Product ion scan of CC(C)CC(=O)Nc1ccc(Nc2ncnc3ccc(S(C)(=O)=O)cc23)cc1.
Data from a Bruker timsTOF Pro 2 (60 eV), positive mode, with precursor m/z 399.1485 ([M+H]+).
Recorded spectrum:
{"MZ": [209.0939,221.0838,235.1023,236.1065,249.1146,263.0937,277.1091],
 "i": [132,140,491,972,123,279,999]}
CCS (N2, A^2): 213.3
